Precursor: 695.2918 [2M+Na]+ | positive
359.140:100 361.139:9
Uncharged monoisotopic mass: 336.1508. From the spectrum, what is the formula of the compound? C17H24N2O3S. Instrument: Bruker timsTOF Pro 2. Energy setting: 40 eV. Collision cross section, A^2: 258.7.
